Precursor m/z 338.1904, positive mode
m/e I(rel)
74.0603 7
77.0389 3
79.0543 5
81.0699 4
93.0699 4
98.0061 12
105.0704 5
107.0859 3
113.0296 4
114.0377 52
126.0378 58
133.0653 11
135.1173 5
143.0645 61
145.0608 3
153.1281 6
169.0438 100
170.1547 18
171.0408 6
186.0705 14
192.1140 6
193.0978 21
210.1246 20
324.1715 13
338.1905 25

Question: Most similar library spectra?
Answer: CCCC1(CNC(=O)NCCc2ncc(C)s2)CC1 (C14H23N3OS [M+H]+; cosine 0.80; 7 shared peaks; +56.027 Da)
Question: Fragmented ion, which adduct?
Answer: [M+H]+
Question: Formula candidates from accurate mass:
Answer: C12H22F3N7O (-2.0 ppm), C17H27N3O2S (+2.2 ppm), C14H31N3O2S2 (-7.8 ppm); 30 CHNOPSFCl formulas within 10 ppm
Question: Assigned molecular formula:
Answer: C17H27N3O2S
Question: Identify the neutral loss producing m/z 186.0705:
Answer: C10H16O
Question: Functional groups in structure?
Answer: urea; thiazole
Question: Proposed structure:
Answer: CC(CNC(=O)NC1CCOC2(CCCCC2)C1)c1nccs1
Question: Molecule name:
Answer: 1-{1-oxaspiro[5.5]undecan-4-yl}-3-[2-(1,3-thiazol-2-yl)propyl]urea
Question: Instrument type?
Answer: Bruker timsTOF Pro 2
Question: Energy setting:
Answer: stepped 20/40/60 eV
Question: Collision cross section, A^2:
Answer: 187.9
